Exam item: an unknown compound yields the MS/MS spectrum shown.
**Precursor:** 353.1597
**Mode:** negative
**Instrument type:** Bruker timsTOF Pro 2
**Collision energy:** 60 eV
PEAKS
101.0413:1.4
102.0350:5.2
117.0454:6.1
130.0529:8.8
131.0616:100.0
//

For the [M-H]- case the neutral comes to 353.1597 + 1.0073 = 354.1670 Da.
53 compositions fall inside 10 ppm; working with C17H21F3N4O (+0.7 ppm; RDBE 8).
Fragment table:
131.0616 C8H7N2-, loss of C9H13F3N2O
130.0529 C8H6N2-, loss of C9H14F3N2O
117.0454 C7H5N2-, loss of C10H15F3N2O
102.0350 C7H4N-, loss of C10H16F3N3O
The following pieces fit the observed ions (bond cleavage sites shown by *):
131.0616 *Cc1n[nH]c2ccccc12
130.0529 *Cc1n[nH]c2ccccc12
117.0454 *c1n[nH]c2ccccc12
Candidate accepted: c1ccc2[nH]nc(CC(=O)NCC3CCN(CC(F)(F)F)CC3)c2c1, C17H21F3N4O.
